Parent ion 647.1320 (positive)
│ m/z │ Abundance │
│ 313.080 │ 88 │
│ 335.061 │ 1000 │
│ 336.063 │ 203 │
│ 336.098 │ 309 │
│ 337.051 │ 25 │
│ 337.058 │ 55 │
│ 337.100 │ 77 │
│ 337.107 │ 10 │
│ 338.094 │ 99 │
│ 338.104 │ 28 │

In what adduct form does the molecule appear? [2M+Na]+. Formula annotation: C12H16N4O2S2. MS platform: Bruker timsTOF Pro 2. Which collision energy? 20 eV. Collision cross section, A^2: 238.4.
